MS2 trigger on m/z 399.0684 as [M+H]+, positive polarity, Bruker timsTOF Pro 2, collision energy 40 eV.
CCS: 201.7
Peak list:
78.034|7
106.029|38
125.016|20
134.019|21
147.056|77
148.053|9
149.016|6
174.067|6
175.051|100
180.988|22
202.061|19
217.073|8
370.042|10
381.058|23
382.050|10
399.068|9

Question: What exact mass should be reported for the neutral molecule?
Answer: 398.0604
Question: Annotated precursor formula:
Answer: C19H16ClN4O2S+
Question: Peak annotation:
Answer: 381.058 C19H14ClN4OS+; 175.051 C9H7N2O2+; 174.067 C9H8N3O+; 147.056 C8H7N2O+; 125.016 C7H6Cl+
Question: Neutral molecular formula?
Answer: C19H15ClN4O2S
Question: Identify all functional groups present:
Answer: amide; benzene ring; pyridine; thiazole; aryl chloride
Question: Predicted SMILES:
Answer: Cc1cc(C(=O)Nc2ncc(Cc3cccc(Cl)c3)s2)c2c(C)noc2n1
